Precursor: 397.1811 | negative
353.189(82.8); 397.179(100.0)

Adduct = [M-H]-
Candidate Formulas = C12H30N8O3S2 (+0.4 ppm), C27H26O3 (+0.5 ppm), C16H29ClF2N4O3 (-3.1 ppm); 50 CHNOPSFCl formulas within 5 ppm
Formula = C27H26O3
Precursor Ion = C27H25O3-
Smiles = O=C(O)c1ccc2cc(-c3ccc(O)c(C45CC6CC(CC(C6)C4)C5)c3)ccc2c1
Instrument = Orbitrap ID-X
Collision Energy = NCE 60
